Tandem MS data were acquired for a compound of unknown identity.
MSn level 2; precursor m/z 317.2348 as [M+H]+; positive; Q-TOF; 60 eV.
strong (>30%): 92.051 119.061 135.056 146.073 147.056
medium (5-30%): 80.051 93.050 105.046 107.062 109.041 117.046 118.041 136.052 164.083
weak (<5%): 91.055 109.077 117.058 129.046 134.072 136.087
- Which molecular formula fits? C18H28N4O
- Assigned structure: O=C(NCC(C1CCC1)C1CCC1)c1cn[nH]c1C1CCNC1
